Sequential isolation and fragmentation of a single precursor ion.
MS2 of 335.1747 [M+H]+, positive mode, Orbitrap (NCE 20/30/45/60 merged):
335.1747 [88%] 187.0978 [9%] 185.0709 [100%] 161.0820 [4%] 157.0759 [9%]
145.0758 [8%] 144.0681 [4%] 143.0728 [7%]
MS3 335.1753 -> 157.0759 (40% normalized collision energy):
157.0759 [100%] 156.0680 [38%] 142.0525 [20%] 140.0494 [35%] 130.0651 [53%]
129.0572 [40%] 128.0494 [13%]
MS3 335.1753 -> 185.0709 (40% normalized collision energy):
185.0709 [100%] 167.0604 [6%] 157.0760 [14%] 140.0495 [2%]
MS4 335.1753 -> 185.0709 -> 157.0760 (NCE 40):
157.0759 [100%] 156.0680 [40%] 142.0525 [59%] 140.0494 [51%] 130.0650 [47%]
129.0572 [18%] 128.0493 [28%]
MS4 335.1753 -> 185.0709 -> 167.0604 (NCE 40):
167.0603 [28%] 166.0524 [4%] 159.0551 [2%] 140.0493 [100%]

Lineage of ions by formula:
C21H23N2O2+ -(C11H14O2)-> C10H9N2+
C21H23N2O2+ -(C10H14O)-> C11H9N2O+ -(CO)-> C10H9N2+
C21H23N2O2+ -(C10H14O)-> C11H9N2O+ -(H2O)-> C11H7N2+
Candidate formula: C21H22N2O2. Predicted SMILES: Cc1ccc(C(C)C)c(OCC(=O)Nc2cccc3ncccc23)c1. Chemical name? 2-(2-isopropyl-5-methylphenoxy)-N-(5-quinolinyl)acetamide.
